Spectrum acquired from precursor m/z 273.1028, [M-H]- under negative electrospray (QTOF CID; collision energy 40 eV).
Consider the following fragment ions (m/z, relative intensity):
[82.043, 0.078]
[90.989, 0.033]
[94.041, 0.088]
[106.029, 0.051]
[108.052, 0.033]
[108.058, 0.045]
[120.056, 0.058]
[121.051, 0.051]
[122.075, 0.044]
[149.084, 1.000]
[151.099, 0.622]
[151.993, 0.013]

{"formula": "C10H18N4O3S", "smiles": "C(CS(=O)(=O)N1CCCC(c2nnc[nH]2)C1)OC"}
